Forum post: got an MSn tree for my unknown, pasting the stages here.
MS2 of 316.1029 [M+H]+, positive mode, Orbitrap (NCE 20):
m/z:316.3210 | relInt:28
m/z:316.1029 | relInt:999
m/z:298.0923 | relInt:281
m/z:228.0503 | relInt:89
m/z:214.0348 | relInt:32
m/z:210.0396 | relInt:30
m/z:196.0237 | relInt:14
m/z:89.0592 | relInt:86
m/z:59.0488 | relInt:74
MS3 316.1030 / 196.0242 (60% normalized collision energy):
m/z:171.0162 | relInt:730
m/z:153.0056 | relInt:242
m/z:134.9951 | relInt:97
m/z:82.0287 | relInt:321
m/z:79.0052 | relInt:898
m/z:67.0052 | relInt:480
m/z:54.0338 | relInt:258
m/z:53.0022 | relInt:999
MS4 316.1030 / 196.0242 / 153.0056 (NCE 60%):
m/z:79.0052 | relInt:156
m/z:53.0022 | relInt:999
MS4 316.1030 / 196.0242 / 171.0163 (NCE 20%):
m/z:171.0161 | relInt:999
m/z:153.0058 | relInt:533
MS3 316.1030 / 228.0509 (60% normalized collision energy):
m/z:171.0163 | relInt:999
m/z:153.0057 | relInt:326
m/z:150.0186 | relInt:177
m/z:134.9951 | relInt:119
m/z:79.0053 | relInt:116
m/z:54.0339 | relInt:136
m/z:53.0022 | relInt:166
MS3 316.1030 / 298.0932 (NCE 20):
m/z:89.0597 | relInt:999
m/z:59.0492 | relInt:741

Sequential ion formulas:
C13H18NO8+, minus C5H12O3 gives C8H6NO5+, minus C2H3O gives C6H3NO4+
C13H18NO8+, minus C5H12O3 gives C8H6NO5+, minus C2H gives C6H5NO5+
C13H18NO8+, minus C4H8O2 gives C9H10NO6+
C13H18NO8+, minus H2O gives C13H16NO7+
- What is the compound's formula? C13H17NO8
- Compound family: Organoheterocyclic compounds > Pyridines and derivatives > Pyridinecarboxylic acids and derivatives
- Structure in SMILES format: COC(=O)c1c(OC)c(=O)c(C(=O)O)cn1CC(OC)OC
- Known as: 1-(2,2-Dimethoxyethyl)-5-methoxy-6-(methoxycarbonyl)-4-oxo-1,4-dihydropyridine-3-carboxylic acid
